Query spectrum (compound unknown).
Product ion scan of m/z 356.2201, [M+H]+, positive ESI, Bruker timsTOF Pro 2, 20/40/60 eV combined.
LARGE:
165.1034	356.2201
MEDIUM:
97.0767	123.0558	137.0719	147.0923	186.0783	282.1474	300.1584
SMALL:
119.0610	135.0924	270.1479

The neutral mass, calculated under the [M+H]+ assumption, is 356.2201 - 1.0073 = 355.2128 Da.
Candidates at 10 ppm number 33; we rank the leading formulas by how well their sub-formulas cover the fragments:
C18H25N7O +2.2 ppm, 100%
C17H29N3O5 +5.9 ppm, 87%
C15H26FN7O2 -1.1 ppm, 75%
C16H30N5O2P -2.5 ppm, 75%
On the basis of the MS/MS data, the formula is C18H25N7O (+2.2 ppm; 10 rings and double bonds).
Formulas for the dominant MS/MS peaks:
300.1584 C14H18N7O+, loss of butene (C4H8)
282.1474 C14H16N7+, loss of C4H10O
165.1034 C9H13N2O+, loss of C9H13N5
123.0558 C6H7N2O+, loss of C12H19N5
97.0767 C5H9N2+, loss of C13H17N5O
Best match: n1cnc2c(cnn2C(C)(C)C)c1NC1CCOC1c1nccn1CC [C18H25N7O]
